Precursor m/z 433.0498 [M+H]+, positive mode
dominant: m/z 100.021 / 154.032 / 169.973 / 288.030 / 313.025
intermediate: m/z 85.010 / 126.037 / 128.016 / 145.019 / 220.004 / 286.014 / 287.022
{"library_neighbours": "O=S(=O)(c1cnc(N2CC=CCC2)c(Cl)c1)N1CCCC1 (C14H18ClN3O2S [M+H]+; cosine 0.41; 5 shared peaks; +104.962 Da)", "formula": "C17H15F3N2O4S2", "fragments": "313.025 C13H8F3N2O2S+; 169.973 C6H4NOS2+", "smiles": "COC(=O)C(C)Sc1nc2c(c(=O)n1-c1ccc(OC(F)(F)F)cc1)SCC2", "instrument": "Orbitrap ID-X", "collision_energy": "60% (normalized)"}
